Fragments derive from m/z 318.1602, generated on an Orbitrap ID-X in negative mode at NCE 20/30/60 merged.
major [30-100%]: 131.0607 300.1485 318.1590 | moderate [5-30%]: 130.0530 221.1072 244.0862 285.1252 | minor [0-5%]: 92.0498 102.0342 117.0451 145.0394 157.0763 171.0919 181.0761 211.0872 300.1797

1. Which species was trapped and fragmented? [M-H]-
2. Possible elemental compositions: C15H21F4N3 (+1.0 ppm), C10H19F2N9O (-1.8 ppm), C20H21N3O (-3.1 ppm); 11 CHNOPSFCl formulas within 5 ppm
3. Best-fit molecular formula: C20H21N3O
4. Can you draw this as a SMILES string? CC1(C)CC(=O)C2=C(C1)Nc1ccccc1NC2c1ccccn1
